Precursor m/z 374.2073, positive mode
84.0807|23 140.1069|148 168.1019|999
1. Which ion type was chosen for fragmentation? [M+H]+
2. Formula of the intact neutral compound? C20H27N3O4
3. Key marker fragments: 84.0807 = tetrahydropyridinium (piperidine type)
4. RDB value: 9
5. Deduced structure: c1ccc(N2CC(NC(=O)C3CCCCN3C(=O)CC)CC2=O)cc1OC
6. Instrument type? Orbitrap ID-X
7. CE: 15% (normalized)
